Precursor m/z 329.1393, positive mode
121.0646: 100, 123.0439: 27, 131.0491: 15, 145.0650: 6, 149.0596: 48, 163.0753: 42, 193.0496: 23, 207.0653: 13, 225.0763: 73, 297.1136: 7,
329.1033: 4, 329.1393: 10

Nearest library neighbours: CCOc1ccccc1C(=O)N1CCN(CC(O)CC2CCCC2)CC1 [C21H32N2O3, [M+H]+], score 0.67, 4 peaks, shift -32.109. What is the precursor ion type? [M+H-H2O]+. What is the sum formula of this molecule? C19H22O6. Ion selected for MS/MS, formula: C19H21O5+. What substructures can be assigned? ketone, phenol, alcohol, benzene ring. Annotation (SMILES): O=C(CCc1ccc(O)c(O)c1)CCC(O)Cc1ccc(O)c(O)c1. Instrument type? Orbitrap ID-X. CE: 30% (normalized).
